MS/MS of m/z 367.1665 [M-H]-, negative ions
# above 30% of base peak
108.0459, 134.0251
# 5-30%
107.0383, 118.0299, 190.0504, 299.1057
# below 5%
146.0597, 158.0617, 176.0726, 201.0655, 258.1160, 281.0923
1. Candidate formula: C21H24N2O4
2. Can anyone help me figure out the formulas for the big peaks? 299.1057 C16H15N2O4-, 134.0251 C7H4NO2-, 118.0299 C7H4NO-, 108.0459 C6H6NO-, 107.0383 C6H5NO-
3. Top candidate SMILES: O=C(Nc1ccccc1OC1CCCC1)C1CC(=O)N(Cc2ccco2)C1
4. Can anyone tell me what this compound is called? N-[2-(cyclopentyloxy)phenyl]-1-[(furan-2-yl)methyl]-5-oxopyrrolidine-3-carboxamide
5. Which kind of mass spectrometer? Bruker timsTOF Pro 2
6. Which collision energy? 40 eV
7. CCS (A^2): 191.6
